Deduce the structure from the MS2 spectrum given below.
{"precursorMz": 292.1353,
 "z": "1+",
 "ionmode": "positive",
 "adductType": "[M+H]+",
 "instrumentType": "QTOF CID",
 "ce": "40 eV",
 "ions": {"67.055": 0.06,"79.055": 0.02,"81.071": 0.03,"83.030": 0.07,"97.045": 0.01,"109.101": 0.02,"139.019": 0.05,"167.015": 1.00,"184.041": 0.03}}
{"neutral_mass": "291.1271", "precursor_ion": "C16H19FNO3+", "fragments": "184.041 C8H7FNO3+; 167.015 C8H4FO3+; 139.019 C7H4FO2+; 81.071 C6H9+; 67.055 C5H7+", "formula": "C16H18FNO3", "rdbe": "8", "groups": "carboxylic acid; amide; benzene ring; aryl fluoride", "smiles": "O=C(O)c1ccc(C(=O)NCCCC2C=CCC2)c(F)c1"}
